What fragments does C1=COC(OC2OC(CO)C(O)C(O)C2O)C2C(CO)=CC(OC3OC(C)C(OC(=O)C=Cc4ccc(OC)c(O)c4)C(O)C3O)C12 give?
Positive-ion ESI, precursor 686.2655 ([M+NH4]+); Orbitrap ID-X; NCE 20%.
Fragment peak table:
Mass: 131.0492; 149.0598; 167.0705; 177.0550; 243.1019; 287.0920; 305.1026; 323.1129
Rel. Int.: 5; 31; 3; 25; 3; 12; 6; 100
ann: C9H7O+; C9H9O2+; C9H11O3+; C10H9O3+; C15H15O3+; C16H15O5+; C16H17O6+; C16H19O7+
